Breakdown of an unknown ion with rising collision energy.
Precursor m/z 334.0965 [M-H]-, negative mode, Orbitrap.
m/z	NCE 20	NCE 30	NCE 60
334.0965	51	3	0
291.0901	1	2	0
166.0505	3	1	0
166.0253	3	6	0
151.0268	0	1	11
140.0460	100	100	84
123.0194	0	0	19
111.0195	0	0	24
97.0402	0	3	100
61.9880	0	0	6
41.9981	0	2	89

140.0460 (C5H6N3O2-) rules the low-energy spectrum, and 97.0402 (C4H5N2O-) rules the high-energy one.
1. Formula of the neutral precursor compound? C16H18ClN3O3
2. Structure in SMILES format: CCCC(C(=O)NCc1cc(=O)[nH]c(=O)[nH]1)c1ccc(Cl)cc1
